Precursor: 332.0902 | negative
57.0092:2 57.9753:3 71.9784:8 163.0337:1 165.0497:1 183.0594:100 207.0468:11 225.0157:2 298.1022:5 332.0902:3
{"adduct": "[M-H]-", "neutral_mass": "333.0970", "candidate_formulas": "C12H16FN3O7 (+0.7 ppm), C16H19N3OS2 (+1.6 ppm), C11H11F4N7O (+4.1 ppm), C13H17F2N3O3S (+4.8 ppm); 36 CHNOPSFCl formulas within 5 ppm", "formula": "C16H19N3OS2", "groups": "amide; benzene ring; thiophene", "smiles": "CCc1c(C(=O)NNC(=S)NCc2ccccc2)csc1C", "instrument": "Orbitrap ID-X", "collision_energy": "NCE 30"}
